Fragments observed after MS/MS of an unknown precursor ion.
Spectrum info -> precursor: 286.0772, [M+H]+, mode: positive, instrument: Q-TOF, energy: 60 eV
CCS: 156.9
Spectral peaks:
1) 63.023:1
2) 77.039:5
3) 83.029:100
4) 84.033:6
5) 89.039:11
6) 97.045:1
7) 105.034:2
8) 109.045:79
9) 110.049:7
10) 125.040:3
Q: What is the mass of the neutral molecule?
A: 285.0696
Q: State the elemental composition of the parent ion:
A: C10H13FN5O2S+
Q: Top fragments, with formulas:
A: 109.045 C7H6F+; 89.039 C7H5+
Q: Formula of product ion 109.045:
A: C7H6F+
Q: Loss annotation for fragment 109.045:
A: C3H7N5O2S
Q: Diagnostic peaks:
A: 109.045 = fluorobenzyl
Q: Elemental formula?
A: C10H12FN5O2S
Q: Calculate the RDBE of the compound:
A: 7
Q: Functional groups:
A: sulfonamide, benzene ring, aryl fluoride
Q: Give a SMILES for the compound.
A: Cc1cccc(F)c1S(=O)(=O)NCc1nnn(C)n1
